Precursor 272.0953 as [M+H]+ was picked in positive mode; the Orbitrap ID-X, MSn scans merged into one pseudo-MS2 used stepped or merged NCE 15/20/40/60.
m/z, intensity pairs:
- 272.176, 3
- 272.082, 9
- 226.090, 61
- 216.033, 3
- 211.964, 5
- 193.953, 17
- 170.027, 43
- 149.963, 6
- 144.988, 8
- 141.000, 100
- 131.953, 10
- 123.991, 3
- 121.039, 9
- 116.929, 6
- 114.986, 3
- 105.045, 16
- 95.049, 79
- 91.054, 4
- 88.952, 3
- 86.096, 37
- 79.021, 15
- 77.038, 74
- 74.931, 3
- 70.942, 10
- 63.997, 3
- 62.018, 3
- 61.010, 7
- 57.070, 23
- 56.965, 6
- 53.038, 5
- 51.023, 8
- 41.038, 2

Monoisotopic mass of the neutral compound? 271.0878. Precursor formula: C12H18NO4S+. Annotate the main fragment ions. 226.090 C11H16NO2S+; 170.027 C7H8NO2S+; 141.000 C6H5O2S+; 95.049 C6H7O+; 77.038 C6H5+. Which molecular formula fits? C12H17NO4S. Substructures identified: carboxylic acid; sulfonamide; benzene ring. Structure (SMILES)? CC(C)CN(CC(=O)O)S(=O)(=O)c1ccccc1.
